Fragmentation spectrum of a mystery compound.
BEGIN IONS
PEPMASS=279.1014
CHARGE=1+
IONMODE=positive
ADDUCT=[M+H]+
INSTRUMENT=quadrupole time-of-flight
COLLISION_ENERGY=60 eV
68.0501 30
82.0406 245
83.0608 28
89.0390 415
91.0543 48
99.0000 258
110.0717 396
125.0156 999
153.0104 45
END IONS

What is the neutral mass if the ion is [M+H]+? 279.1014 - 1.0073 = 278.0941 Da.
Formula: C13H15ClN4O, +2.5 ppm, RDBE 8 (one of 35 candidates at 10 ppm).
Main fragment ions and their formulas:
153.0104 C8H6ClO+, loss of C5H10N4
125.0156 C7H6Cl+, loss of C6H10N4O; chlorobenzyl
110.0717 C5H8N3+, loss of C8H8ClNO
91.0543 C7H7+, loss of C6H9ClN4O
89.0390 C7H5+, loss of C6H11ClN4O
68.0501 C4H6N+, loss of C9H10ClN3O
Annotated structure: 5-chloro-2-methyl-N-[2-(4H-1,2,4-triazol-3-yl)propan-2-yl]benzamide (C13H15ClN4O), Cc1ccc(Cl)cc1C(=O)NC(C)(C)c1nnc[nH]1
